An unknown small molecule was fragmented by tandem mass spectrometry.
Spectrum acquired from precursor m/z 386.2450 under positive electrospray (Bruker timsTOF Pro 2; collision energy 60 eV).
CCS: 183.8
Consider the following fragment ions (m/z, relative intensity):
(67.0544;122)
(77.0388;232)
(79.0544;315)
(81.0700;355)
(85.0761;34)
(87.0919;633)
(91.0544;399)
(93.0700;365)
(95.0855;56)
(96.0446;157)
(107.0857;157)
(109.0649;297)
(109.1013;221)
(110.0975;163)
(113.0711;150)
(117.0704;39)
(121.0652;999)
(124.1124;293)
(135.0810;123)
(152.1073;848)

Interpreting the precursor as [M+H]+ gives M = 386.2450 - 1.0073, i.e. 385.2377 Da.
The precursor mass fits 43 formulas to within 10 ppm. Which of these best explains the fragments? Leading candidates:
C19H32FN3O4 +0.1 ppm, 97%
C15H31N9OS +1.3 ppm, 97%
C22H31N3O3 +3.1 ppm, 97%
C17H32ClN7O +5.3 ppm, 97%
C19H35N3O3S -5.7 ppm, 97%
Candidate C22H31N3O3 preferred (+3.1 ppm, RDBE 9); candidates such as C19H32FN3O4 achieve the same coverage only with more heteroatom kinds.
Explaining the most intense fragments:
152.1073 C9H14NO+, loss of C13H18N2O2
124.1124 C8H14N+, loss of C14H18N2O3
121.0652 C8H9O+, loss of C14H23N3O2
109.0649 C7H9O+, loss of C15H23N3O2
93.0700 C7H9+, loss of C15H23N3O3
91.0544 C7H7+, loss of C15H25N3O3; benzyl/tropylium
87.0919 C4H11N2+, loss of C18H21NO3
81.0700 C6H9+, loss of C16H23N3O3
79.0544 C6H7+, loss of C16H25N3O3
Compound: COc1cccc(CC(=O)N2CCN(C(=O)CC3CC4CCC(C3)N4)CC2)c1; Formula: C22H31N3O3
